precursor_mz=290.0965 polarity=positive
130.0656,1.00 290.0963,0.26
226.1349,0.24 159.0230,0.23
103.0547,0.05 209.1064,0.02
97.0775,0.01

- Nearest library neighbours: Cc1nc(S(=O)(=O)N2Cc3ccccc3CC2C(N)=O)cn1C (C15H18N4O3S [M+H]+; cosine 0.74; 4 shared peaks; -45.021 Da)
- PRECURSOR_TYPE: [M+H-NH3]+
- Which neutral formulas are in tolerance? C9H21F3N4S2 (-0.7 ppm), C14H18N4O2S (+2.4 ppm), C9H19ClN8S (+5.2 ppm), C17H20FO2P (-8.9 ppm); 41 CHNOPSFCl formulas within 10 ppm
- What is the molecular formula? C14H18N4O2S
- Compound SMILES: c1cnn(CC)c1S(=O)(=O)NC1Cc2ccccc2C1N
- Instrument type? Bruker timsTOF Pro 2
- Energy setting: 20 eV
- Collision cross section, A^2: 158.4
